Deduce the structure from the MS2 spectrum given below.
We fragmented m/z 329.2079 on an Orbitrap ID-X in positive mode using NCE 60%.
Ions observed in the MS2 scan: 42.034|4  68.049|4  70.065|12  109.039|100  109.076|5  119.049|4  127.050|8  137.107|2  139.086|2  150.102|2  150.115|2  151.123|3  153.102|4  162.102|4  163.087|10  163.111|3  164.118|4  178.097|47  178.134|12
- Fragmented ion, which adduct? [M+H]+
- Molecular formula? C17H24N6O
- functional_groups: amide, aniline nitrogen, piperazine, pyrazole, pyrimidine
- Tentative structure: Cc1cc(N2CCN(C(=O)c3ccnn3C)CC2)nc(C(C)C)n1
